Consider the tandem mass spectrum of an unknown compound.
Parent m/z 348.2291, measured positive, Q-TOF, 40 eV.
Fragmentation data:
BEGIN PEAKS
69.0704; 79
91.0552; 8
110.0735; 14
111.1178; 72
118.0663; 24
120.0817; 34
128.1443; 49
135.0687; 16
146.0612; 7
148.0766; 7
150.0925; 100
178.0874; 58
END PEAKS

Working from [M+H]+: M = 348.2291 - 1.0073 = 347.2218 Da.
Against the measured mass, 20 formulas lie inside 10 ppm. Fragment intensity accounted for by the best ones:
C12H29N9OS +0.7 ppm, 80%
C19H29N3O3 +2.7 ppm, 100%
C24H29NO -8.9 ppm, 88%
Result: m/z 178.0874 explained (C10H12NO2+, C19H29N3O3); not explained (C24H29NO).
Most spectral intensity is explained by C19H29N3O3; it sits at +2.7 ppm with RDBE 7.
Main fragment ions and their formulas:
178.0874 C10H12NO2+, loss of C9H18N2O
150.0925 C9H12NO+, loss of C10H18N2O2
128.1443 C8H18N+, loss of C11H12N2O3
111.1178 C8H15+, loss of C11H15N3O3
69.0704 C5H9+, loss of C14H21N3O3
These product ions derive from COCC(=O)Nc1cccc(CNC(=O)NCC2CCC(C)CC2)c1, molecular formula C19H29N3O3.
